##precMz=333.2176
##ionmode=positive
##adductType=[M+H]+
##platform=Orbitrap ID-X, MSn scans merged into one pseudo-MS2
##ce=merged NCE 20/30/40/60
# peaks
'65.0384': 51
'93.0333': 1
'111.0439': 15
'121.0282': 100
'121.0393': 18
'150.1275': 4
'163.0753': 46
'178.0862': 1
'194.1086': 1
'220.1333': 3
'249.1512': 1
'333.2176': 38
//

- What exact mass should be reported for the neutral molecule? 332.2100
- Parent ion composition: C19H29N2O3+
- Fragment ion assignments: 163.0753 C10H11O2+, 150.1275 C10H16N+, 121.0282 C7H5O2+, 65.0384 C5H5+
- Interpret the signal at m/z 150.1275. C10H16N+
- What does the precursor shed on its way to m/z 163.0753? C9H18N2O
- Anyone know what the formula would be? C19H28N2O3
- Unsaturation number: 7
- Substructure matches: amide; tertiary amine; benzene ring
- Predicted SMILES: CC(C)Oc1ccc(C(=O)N2CCCN(C3CCOC3)CC2)cc1
